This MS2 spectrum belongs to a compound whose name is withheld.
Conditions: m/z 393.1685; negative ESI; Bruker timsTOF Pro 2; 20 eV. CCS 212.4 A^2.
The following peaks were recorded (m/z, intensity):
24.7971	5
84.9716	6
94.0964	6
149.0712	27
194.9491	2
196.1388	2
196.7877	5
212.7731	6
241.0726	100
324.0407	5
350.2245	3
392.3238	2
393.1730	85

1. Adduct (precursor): [M-H]-
2. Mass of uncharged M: 394.1753
3. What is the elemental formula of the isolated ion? C20H21N6O3-
4. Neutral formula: C20H22N6O3
5. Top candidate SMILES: CNC(=O)c1ccc(NC(=O)CCc2c(C)nc3c(C(N)=O)cnn3c2C)cc1
6. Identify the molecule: 5,7-dimethyl-6-(2-{[4-(methylcarbamoyl)phenyl]carbamoyl}ethyl)pyrazolo[1,5-a]pyrimidine-3-carboxamide
